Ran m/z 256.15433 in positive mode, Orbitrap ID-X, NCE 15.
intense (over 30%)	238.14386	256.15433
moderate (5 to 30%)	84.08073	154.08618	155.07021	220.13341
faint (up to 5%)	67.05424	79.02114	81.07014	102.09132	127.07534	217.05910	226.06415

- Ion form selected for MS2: [M+H]+
- Formula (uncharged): C13H21NO4
- Canonical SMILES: C1CCC(C(=O)O)CC1C(=O)NCC1(CO)CC1
- So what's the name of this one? 3-({[1-(hydroxymethyl)cyclopropyl]methyl}carbamoyl)cyclohexane-1-carboxylic acid
